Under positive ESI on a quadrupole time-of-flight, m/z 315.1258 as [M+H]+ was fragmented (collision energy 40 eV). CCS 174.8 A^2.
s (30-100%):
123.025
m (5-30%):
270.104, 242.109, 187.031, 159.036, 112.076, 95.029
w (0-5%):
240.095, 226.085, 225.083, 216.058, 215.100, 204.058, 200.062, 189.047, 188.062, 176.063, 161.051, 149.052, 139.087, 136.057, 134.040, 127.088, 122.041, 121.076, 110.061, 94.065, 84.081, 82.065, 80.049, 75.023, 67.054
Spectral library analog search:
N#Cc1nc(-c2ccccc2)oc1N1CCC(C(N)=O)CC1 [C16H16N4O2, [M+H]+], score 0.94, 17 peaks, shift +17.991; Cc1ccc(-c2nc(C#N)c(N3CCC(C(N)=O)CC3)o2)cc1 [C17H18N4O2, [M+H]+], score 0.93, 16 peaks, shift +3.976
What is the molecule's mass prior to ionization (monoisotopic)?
314.1179
Possible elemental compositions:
C10H21Cl2FN6 (-1.1 ppm), C16H15FN4O2 (+2.0 ppm), C12H23FO6S (-4.5 ppm), C9H12F2N10O (+6.9 ppm), C14H25Cl2FO2 (-9.7 ppm); 47 CHNOPSFCl formulas within 10 ppm
State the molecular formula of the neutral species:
C16H15FN4O2
Which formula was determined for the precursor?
C16H16FN4O2+
What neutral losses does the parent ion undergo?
CH3NO (formamide (or NH3 + CO)) to 270.104
Inferred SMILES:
N#Cc1nc(-c2ccc(F)cc2)oc1N1CCC(C(N)=O)CC1
